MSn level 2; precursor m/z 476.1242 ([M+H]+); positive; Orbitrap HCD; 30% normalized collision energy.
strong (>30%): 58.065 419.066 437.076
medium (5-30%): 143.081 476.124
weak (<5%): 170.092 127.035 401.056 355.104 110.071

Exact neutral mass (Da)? 475.1160
Formula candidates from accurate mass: C15H30ClF3NO6PS (-0.6 ppm), C18H23F2N5O4S2 (+2.0 ppm), C13H15F6N9O4 (+3.8 ppm); 181 CHNOPSFCl formulas within 5 ppm
MolecularFormula: C18H23F2N5O4S2
Exercise: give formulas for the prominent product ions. 419.066 C15H17F2N4O4S2+, 58.065 C3H8N+
Any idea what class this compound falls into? Organosulfur compounds > Thioethers > Aryl thioethers
Which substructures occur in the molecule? alcohol; sulfonamide; thioether; benzene ring; pyrimidine; aryl fluoride
Tentative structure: n1c(NC(C)C(O)CO)cc(NS(=O)(=O)N2CCC2)nc1SCc1cccc(F)c1F
